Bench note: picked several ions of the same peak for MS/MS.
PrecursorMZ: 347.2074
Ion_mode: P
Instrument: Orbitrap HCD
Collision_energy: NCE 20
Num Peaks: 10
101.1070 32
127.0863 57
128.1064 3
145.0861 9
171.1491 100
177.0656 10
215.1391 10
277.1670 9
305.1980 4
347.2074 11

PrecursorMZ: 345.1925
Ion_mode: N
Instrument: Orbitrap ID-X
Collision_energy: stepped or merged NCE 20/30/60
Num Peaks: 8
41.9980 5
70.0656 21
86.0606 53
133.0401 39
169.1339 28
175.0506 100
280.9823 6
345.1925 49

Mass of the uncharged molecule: 346.2001 from 347.2074 as [M+H]+; 346.1998 from 345.1925 as [M-H]-.
Based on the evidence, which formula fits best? C18H26N4O3. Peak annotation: from the [M+H]+ precursor, 305.1980 C16H25N4O2+, 177.0656 C9H9N2O2+, 171.1491 C9H19N2O+, 127.0863 C6H11N2O+, 101.1070 C5H13N2+. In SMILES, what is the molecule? CC(=O)Nc1cccc(NC(=O)N2CCCN(C(=O)C(C)C)CC2)c1.
